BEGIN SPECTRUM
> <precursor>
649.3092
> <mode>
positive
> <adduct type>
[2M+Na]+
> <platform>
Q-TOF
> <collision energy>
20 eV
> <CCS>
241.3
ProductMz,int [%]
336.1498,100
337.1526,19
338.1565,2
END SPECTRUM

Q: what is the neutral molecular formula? C15H21F2N3O2.
